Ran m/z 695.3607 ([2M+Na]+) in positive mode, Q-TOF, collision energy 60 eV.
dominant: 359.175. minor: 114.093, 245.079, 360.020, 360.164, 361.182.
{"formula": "C18H25FN2O3", "smiles": "O=C(NCCC1CCCO1)C(c1cccc(F)c1)N1CCOCC1", "name": "2-(3-fluorophenyl)-2-(morpholin-4-yl)-N-[2-(oxolan-2-yl)ethyl]acetamide"}
